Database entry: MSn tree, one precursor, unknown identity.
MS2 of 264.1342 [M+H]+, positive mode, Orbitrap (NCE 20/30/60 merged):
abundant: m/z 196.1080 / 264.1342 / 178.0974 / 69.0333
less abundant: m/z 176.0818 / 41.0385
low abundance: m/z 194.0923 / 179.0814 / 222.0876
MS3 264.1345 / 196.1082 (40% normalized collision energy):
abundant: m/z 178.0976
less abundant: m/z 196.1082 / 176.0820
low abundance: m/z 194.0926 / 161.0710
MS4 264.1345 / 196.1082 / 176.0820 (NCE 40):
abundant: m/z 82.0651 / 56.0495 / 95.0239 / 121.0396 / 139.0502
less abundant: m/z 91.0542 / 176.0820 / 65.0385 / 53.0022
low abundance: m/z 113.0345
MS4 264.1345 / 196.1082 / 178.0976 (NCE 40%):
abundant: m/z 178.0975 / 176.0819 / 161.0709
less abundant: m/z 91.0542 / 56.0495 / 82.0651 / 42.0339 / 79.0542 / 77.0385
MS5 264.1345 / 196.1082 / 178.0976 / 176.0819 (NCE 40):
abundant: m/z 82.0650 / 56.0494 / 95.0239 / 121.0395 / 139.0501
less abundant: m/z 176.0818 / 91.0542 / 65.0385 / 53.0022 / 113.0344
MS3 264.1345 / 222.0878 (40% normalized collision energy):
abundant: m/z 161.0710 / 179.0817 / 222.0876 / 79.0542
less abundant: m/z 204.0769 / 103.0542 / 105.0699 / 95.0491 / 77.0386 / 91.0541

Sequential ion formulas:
C13H18N3O3+, minus C4H4O gives C9H14N3O2+, minus H4O gives C9H10N3O+
C13H18N3O3+, minus C4H4O gives C9H14N3O2+, minus H2O gives C9H12N3O+, minus H2 gives C9H10N3O+
C13H18N3O3+, minus C3H6 gives C10H12N3O3+
Q: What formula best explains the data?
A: C13H17N3O3
Q: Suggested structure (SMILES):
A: O=C(O)c1cc(C2CCN(C(=O)C3CC3)CC2)[nH]n1
